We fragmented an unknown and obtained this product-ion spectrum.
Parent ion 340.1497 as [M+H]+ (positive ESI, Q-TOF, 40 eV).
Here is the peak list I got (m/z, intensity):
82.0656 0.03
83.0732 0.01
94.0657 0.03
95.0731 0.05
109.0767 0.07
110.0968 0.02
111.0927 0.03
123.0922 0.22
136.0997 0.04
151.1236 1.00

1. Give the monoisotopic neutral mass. 339.1417
2. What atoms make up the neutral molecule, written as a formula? C16H22FN3O2S
3. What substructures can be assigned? sulfonamide; benzene ring; pyrazole; aryl fluoride
4. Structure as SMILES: Cc1ccc(F)cc1S(=O)(=O)NC(C)Cc1c(C)nn(C)c1C
